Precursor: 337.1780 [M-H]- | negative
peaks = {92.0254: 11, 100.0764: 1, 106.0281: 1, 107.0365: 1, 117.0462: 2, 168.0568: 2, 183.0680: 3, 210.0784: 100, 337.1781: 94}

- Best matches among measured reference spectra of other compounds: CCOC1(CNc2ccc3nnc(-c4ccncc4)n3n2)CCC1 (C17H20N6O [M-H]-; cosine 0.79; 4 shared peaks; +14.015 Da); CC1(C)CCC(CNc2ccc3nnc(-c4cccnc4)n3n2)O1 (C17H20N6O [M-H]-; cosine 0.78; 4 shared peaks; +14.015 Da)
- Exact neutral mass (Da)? 338.1855
- Determine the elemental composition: C18H22N6O
- Annotated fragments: 210.0784 C11H8N5-
- Molecular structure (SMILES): c12ncn(-c3ccccc3)c1ncnc2NCCNC(=O)C(C)(C)C
- Which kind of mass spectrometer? Bruker timsTOF Pro 2
- Collision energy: stepped 20/40/60 eV
- CCS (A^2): 191.6
